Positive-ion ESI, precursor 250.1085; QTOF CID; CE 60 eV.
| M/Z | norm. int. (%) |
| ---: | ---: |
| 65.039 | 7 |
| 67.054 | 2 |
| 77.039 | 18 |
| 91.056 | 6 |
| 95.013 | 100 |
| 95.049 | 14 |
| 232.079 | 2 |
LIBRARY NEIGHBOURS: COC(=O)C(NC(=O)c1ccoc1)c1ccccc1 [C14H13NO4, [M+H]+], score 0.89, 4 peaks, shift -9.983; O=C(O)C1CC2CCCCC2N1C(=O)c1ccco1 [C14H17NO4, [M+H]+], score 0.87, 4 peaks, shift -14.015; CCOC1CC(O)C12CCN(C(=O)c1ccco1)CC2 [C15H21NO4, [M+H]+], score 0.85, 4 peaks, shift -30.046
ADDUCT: [M+H-H2O]+
CANDIDATE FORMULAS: C6H15ClFN9 (-1.9 ppm), C13H17NO5 (+4.2 ppm), C14H18FNOS (+9.3 ppm); 16 CHNOPSFCl formulas within 10 ppm
FORMULA: C13H17NO5
FRAGMENTS: 95.049 C6H7O+, 95.013 C5H3O2+, 91.056 C7H7+, 77.039 C6H5+, 65.039 C5H5+
GROUPS: carboxylic acid; amide; furan
SMILES: O=C(NCC(C(=O)O)C1CCOCC1)c1ccco1
